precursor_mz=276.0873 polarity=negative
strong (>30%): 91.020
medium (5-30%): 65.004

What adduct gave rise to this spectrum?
[M-H]-
Mass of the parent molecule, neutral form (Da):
277.0950
Formulas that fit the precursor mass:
C14H15NO5 (-1.6 ppm), C6H17ClFN5O4 (-2.6 ppm), C11H16FNO6 (-5.7 ppm); 25 CHNOPSFCl formulas within 10 ppm
Assigned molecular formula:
C14H15NO5
Major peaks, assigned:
91.020 C6H3O-, 65.004 C4HO-
Which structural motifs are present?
carboxylic acid, amide, benzene ring, piperidine
Connectivity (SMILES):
O=C(O)C1CCCN(C(=O)c2cccc3c2OCO3)C1
Which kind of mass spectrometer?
Bruker timsTOF Pro 2
Collision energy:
60 eV
CCS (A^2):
162.9
